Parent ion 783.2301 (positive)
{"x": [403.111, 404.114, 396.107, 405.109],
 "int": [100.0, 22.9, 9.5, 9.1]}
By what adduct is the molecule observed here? [2M+Na]+. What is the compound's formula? C18H21FN2O4S. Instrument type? Bruker timsTOF Pro 2. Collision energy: 20 eV. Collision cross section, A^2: 275.1.
